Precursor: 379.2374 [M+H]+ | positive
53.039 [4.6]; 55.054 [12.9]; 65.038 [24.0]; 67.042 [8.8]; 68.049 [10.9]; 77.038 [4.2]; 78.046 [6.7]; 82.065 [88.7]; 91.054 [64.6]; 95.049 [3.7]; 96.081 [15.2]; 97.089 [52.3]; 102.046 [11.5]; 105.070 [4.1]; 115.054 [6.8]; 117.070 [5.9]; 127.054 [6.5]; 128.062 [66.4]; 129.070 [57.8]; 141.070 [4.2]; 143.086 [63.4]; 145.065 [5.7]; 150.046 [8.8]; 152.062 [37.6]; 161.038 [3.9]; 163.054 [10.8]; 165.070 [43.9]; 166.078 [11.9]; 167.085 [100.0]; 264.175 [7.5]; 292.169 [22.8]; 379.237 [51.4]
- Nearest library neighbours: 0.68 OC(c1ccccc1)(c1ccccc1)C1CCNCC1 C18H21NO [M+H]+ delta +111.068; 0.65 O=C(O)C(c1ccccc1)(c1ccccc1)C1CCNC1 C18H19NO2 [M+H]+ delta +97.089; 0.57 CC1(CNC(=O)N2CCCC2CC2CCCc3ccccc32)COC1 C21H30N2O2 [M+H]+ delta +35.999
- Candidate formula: C24H30N2O2
- Rings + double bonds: 11
- Compound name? doxapram
- Please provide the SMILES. c1cccc(C2(c3ccccc3)C(=O)N(CC)CC2CCN2CCOCC2)c1
- MS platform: Orbitrap ID-X, MSn scans merged into one pseudo-MS2
- Collision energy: stepped or merged NCE 20/40/45/60
